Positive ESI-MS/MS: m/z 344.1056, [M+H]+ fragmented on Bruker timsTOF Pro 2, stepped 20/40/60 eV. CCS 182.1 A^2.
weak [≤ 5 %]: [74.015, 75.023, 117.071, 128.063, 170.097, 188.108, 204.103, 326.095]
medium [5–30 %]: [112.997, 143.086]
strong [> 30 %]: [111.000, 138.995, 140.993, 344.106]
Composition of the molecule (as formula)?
C19H18ClNO3
Give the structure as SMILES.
c1cc(Cl)ccc1C(=O)N1CCC(c2ccccc2C(=O)O)CC1
